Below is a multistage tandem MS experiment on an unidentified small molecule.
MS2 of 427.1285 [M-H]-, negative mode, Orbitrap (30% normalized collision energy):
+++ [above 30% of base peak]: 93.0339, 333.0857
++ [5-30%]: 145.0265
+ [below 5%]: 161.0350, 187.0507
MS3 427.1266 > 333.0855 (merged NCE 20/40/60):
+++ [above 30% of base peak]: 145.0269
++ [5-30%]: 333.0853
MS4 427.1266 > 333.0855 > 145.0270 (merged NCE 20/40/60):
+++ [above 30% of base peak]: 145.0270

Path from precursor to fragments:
C23H18F3N2O3- -(C6H6O)-> C17H12F3N2O2- -(C10H8N2O2)-> C7H4F3-
Question: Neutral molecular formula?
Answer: C23H19F3N2O3
Question: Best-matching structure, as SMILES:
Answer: O=C(NCCOc1ccccc1)c1ccccc1NC(=O)c1ccccc1C(F)(F)F
